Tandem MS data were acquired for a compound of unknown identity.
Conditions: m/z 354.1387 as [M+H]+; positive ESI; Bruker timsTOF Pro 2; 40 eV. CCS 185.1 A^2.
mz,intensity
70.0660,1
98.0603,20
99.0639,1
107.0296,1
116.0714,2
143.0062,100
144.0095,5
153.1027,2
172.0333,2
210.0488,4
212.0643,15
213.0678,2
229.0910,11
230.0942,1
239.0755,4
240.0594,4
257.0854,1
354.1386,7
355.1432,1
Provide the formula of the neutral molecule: C17H21ClFN3O2. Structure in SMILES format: O=C1CCCC(C(=O)NC2CCN(Cc3cc(F)ccc3Cl)C2)N1. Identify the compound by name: (2R)-N-[(3S)-1-[(2-chloro-5-fluorophenyl)methyl]pyrrolidin-3-yl]-6-oxopiperidine-2-carboxamide.
